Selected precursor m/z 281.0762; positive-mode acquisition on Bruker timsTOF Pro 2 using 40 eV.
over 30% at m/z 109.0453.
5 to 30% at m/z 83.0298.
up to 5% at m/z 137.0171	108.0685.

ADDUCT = [M+H]+
FORMULA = C13H13FN2O2S
FRAGMENTS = 137.0171 C6H5N2S+, 109.0453 C7H6F+
SMILES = Cc1cccnc1NS(=O)(=O)Cc1cccc(F)c1
